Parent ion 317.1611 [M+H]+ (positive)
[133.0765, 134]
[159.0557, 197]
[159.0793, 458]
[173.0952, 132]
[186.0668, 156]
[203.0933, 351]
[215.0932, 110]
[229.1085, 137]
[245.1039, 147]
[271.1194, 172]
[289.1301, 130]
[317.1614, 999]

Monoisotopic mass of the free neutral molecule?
316.1535
Formulas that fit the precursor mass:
C16H20N4O3 (+0.9 ppm), C11H23F3N4OS (-2.0 ppm), C12H24F3N2O2P (+3.4 ppm), C15H24O7 (+5.1 ppm), C11H26FN2O5P (-7.9 ppm); 37 CHNOPSFCl formulas within 10 ppm
What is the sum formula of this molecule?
C16H20N4O3
Predicted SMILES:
CCOC1COCC1NC(=O)c1ccc(-n2cncn2)c(C)c1
Which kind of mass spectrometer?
Bruker timsTOF Pro 2
CE:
40 eV
CCS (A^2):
193.4
